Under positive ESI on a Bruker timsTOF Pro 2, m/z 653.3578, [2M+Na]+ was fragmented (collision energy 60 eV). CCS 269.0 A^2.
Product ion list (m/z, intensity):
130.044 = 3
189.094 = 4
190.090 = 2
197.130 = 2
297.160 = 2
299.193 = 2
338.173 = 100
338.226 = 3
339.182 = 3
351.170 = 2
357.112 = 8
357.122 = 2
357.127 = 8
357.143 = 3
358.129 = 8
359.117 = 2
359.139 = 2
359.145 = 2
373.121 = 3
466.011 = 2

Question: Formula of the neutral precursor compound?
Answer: C19H25NO3
Question: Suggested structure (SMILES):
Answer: O=C(c1cccc(OC2CCCC2)c1)N1CCC(O)(C2CC2)C1
Question: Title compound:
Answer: 1-[3-(cyclopentyloxy)benzoyl]-3-cyclopropylpyrrolidin-3-ol
